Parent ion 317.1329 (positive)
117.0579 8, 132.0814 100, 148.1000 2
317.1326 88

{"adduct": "[M+H]+", "neutral_mass": "316.1245", "formula": "C17H20N2O2S", "fragments": "132.0814 C9H10N+; 117.0579 C8H7N+", "smiles": "CCc1ccccc1S(=O)(=O)NCC1(c2ccccn2)CC1", "name": "2-ethyl-N-{[1-(pyridin-2-yl)cyclopropyl]methyl}benzene-1-sulfonamide", "instrument": "Bruker timsTOF Pro 2", "collision_energy": "20 eV", "ccs": "172.8"}
